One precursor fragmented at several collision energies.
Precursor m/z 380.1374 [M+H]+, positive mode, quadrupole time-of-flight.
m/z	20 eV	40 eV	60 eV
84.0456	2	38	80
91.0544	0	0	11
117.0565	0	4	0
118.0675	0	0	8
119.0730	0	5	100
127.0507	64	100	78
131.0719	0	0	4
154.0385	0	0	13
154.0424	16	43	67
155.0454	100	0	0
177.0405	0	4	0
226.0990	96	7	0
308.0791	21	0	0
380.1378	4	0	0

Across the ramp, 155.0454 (C6H7N2O3+) is the base peak at the low end and 119.0730 (C8H9N+) at the high end.
1. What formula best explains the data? C18H22ClN3O4
2. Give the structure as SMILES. O=C1CCN(CC(=O)N2CC(c3cccc(Cl)c3)OCC2(C)C)C(=O)N1
